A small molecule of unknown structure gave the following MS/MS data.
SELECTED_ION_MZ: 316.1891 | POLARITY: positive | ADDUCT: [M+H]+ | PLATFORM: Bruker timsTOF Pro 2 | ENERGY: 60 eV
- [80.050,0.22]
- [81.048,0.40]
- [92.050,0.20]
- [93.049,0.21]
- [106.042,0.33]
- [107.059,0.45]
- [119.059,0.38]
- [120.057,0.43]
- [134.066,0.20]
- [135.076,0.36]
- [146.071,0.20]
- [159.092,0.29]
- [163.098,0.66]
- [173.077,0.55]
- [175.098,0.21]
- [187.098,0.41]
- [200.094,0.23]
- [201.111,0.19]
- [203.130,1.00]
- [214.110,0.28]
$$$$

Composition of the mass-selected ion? C15H22N7O+
What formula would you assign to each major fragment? 214.110 C11H12N5+; 203.130 C11H15N4+; 187.098 C10H11N4+; 163.098 C8H11N4+; 120.057 C6H6N3+; 119.059 C7H7N2+; 107.059 C6H7N2+; 106.042 C5H4N3+
Identify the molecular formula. C15H21N7O
Count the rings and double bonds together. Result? 9
Elucidated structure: c1(NC2CC2)cc(N2CC(OC)C(c3cn(C)nn3)C2)ncn1
